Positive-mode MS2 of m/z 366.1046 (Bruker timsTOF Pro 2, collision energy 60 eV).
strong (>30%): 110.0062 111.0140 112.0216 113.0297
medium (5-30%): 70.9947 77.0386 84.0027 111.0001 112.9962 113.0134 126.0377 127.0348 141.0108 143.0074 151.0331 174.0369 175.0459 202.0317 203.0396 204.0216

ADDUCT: [M+H]+
FORMULA: C17H20ClN3O2S
DIAGNOSTIC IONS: 77.0386 = phenyl
RDBE: 9
NAME: 5-[({2-[(4-chlorophenoxy)methyl]-1,3-thiazol-4-yl}methyl)amino]-1-methylpiperidin-2-one
SMILES: s1cc(CNC2CCC(=O)N(C)C2)nc1COc1ccc(Cl)cc1
